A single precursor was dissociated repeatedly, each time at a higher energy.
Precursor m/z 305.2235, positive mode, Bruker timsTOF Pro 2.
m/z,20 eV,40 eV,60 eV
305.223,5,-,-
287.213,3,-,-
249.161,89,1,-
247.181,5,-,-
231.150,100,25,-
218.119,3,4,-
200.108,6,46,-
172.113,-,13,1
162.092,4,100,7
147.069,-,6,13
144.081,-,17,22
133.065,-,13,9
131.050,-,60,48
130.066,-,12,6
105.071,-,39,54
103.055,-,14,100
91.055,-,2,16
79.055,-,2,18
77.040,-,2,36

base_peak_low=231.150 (C14H19N2O+); base_peak_high=103.055 (C8H7+)
Question: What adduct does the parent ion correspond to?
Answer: [M+H]+
Question: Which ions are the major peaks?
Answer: 249.161 C14H21N2O2+, 231.150 C14H19N2O+, 200.108 C13H14NO+, 172.113 C12H14N+, 162.092 C10H12NO+, 147.069 C9H9NO+, 144.081 C10H10N+, 133.065 C9H9O+
Question: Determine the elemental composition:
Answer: C18H28N2O2
Question: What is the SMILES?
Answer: CNC(=O)c1cccc(CCNC2CC(C)(C)OC2(C)C)c1
Question: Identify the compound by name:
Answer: N-methyl-3-{2-[(2,2,5,5-tetramethyloxolan-3-yl)amino]ethyl}benzamide
